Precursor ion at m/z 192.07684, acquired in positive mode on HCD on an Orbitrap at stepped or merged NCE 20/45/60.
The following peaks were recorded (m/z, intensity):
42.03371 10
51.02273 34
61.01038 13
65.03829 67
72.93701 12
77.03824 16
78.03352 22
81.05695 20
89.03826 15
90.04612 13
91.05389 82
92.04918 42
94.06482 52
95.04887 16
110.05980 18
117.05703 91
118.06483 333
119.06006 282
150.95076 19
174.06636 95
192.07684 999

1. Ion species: [M+H]+
2. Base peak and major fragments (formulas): 174.06636 C9H8N3O+, 65.03829 C5H5+, 51.02273 C4H3+
3. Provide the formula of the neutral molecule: C9H9N3O2
4. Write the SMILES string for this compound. Cn1cccc1-c1cc(C(=O)O)[nH]n1
5. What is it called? 3-(1-methyl-1H-pyrrol-2-yl)-1H-pyrazole-5-carboxylic acid
